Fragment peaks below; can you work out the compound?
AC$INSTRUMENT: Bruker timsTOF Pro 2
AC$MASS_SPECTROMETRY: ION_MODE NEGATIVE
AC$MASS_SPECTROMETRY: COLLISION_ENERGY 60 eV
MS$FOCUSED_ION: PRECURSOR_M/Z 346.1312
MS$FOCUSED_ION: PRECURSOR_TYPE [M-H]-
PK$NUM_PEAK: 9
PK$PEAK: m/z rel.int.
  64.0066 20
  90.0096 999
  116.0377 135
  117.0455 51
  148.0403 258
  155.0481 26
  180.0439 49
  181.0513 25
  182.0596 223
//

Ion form [M-H]-; neutral M computed as 346.1312 + 1.0073 = 347.1385.
Accurate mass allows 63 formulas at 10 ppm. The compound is C19H17N5O2 (+0.7 ppm, 14 rings plus double bonds).
MS2 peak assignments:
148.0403 C8H6NO2-, loss of C11H10N4
90.0096 C4N3-, loss of C15H16N2O2
Here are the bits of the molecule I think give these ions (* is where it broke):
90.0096 *c1c(C#N)cnn1*
Compound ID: 4-(5-amino-4-cyano-1H-pyrazol-1-yl)-N-(2-methoxy-5-methylphenyl)benzamide; molecular formula C19H17N5O2; SMILES c1cc(-n2ncc(C#N)c2N)ccc1C(=O)Nc1cc(C)ccc1OC
